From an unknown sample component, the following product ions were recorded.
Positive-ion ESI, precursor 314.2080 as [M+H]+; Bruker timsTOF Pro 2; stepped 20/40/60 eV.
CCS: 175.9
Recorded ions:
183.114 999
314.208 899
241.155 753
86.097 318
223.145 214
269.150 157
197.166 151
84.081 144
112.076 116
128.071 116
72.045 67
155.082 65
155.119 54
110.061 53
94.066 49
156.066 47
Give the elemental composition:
C15H27N3O4
2D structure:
C(=O)(NC(C(=O)O)C(C)(C)C)C1CCCN(C(=O)N(C)C)C1
